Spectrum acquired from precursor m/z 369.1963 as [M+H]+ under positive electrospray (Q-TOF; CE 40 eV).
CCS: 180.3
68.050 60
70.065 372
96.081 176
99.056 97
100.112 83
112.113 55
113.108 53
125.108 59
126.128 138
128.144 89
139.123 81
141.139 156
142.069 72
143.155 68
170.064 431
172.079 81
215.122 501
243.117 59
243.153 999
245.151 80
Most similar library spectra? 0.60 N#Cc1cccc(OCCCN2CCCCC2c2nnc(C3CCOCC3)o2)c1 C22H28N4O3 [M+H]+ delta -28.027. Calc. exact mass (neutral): 368.1882. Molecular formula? C17H28N4O3S. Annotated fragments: 243.153 C12H23N2OS+, 215.122 C10H19N2OS+, 170.064 C8H12NOS+. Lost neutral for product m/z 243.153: C5H6N2O2. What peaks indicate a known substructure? 70.065 = pyrrolinium (proline/pyrrolidine immonium). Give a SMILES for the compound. CCN(CC)C1CCN(C(=O)CSC(C)C(=O)Nc2cc(C)on2)C1.
